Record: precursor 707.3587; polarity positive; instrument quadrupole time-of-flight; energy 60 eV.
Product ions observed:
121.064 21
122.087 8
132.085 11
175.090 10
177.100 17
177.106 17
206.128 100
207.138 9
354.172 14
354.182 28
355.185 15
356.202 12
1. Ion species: [2M+H]+
2. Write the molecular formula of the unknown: C20H23N3O3
3. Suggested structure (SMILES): COc1ccccc1CC(=O)NCC1CC(=O)N(C)C1c1ccncc1
